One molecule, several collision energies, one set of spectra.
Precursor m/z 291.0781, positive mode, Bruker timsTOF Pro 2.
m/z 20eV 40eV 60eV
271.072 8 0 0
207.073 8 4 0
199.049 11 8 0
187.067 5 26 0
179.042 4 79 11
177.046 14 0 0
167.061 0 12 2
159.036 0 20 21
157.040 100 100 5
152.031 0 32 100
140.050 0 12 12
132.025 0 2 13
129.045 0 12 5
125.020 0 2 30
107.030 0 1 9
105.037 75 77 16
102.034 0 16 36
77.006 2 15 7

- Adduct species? [M+H]+
- What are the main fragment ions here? 199.049 C9H6F3N2+; 152.031 C8H4F2N+; 129.045 C8H5N2+; 125.020 C7H3F2+; 105.037 C4H9OS+; 102.034 C7H4N+; 77.006 C2H5OS+
- What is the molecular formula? C12H13F3N2OS
- Please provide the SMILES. CS(=O)CCCNc1cc(C#N)ccc1C(F)(F)F
